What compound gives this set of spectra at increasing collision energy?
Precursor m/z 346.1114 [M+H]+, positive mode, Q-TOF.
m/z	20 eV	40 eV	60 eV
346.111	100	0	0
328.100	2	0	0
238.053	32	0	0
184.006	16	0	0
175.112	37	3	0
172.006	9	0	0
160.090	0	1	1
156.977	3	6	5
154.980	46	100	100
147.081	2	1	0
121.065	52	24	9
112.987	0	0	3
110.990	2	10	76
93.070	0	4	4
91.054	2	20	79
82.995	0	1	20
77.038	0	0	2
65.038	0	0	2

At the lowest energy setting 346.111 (C18H20NO4S+) is the base peak; at the highest, 154.980 (C6H3O3S+) is.
Question: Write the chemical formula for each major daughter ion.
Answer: 238.053 C11H12NO3S+; 184.006 C7H6NO3S+; 175.112 C12H15O+; 154.980 C6H3O3S+; 121.065 C8H9O+; 110.990 C5H3OS+; 91.054 C7H7+; 82.995 C4H3S+
Question: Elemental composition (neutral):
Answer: C18H19NO4S
Question: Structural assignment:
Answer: COc1ccccc1CC1CCCN1C(=O)c1ccc(C(=O)O)s1
